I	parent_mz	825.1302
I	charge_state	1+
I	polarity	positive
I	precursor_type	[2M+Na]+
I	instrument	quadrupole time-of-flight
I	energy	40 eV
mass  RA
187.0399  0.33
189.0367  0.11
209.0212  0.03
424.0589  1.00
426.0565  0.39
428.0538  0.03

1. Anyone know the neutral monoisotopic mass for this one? 401.0700
2. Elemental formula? C17H20ClNO6S
3. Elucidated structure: COc1cc(S(=O)(=O)Nc2cc(OC)c(Cl)cc2OC)c(OC)cc1C
4. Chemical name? N-(4-chloro-2,5-dimethoxyphenyl)-2,5-dimethoxy-4-methylbenzene-1-sulfonamide
